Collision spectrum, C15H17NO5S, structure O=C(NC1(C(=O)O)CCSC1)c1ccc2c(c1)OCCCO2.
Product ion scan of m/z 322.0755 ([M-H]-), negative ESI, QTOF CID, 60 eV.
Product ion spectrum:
149.0604 ... 100
108.0206 ... 65
173.0473 ... 56
191.0714 ... 47
119.0501 ... 41
93.0337 ... 39
105.0340 ... 33
121.0303 ... 25
91.0187 ... 24
105.0208 ... 20
91.0543 ... 19
232.0979 ... 17
77.0392 ... 17
134.0616 ... 15
158.0603 ... 9
109.0294 ... 8
CCS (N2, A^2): 182.6
